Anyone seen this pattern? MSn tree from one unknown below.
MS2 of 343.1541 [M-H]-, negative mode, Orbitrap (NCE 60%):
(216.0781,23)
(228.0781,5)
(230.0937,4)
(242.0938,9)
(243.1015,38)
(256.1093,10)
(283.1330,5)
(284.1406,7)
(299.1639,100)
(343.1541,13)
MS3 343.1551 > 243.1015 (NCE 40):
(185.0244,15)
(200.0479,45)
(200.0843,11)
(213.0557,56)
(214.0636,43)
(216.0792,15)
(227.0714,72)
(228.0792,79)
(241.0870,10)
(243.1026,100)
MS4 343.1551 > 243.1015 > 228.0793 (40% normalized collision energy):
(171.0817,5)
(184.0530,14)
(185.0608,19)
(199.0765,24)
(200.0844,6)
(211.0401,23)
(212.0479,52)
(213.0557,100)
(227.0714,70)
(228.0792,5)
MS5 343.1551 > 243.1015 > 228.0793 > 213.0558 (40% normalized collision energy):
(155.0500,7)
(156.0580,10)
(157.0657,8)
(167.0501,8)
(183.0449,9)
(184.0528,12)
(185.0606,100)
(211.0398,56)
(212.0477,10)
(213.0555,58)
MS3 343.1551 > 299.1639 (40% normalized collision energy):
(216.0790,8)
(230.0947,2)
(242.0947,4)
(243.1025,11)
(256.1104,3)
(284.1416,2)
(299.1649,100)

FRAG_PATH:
C20H23O5- -(C5H8O2)-> C15H15O3- -(CH3)-> C14H12O3- -(CH3)-> C13H9O3-
C20H23O5- -(CO2)-> C19H23O3-
formula: C20H24O5
smiles: CC(C)c1cc2c(c(O)c1O)C13CCCC(C)(C)C1C(OC3=O)C2=O
name: Galdosol
